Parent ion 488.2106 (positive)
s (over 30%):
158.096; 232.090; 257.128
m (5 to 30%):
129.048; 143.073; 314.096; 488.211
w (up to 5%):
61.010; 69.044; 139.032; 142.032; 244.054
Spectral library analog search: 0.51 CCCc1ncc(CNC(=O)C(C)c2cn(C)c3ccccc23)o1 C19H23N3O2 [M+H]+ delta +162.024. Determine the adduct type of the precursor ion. [M+H]+. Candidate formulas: C27H29N5O2S (-1.8 ppm), C19H27F6N5O3 (+3.1 ppm), C14H34ClF3N7O4P (-3.5 ppm), C22H24F3N9O (-4.7 ppm); 114 CHNOPSFCl formulas within 5 ppm. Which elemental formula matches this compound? C27H29N5O2S. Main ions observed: 314.096 C16H16N3O2S+; 257.128 C15H17N2O2+; 232.090 C12H14N3S+; 158.096 C11H12N+; 129.048 C5H9N2S+. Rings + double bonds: 16. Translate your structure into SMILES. Cc1ccc2[nH]cc(CCNC(=O)CCC(=O)N3CCSc4c3c(C)nn4-c3ccccc3)c2c1. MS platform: Orbitrap ID-X. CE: merged NCE 15/20/60.
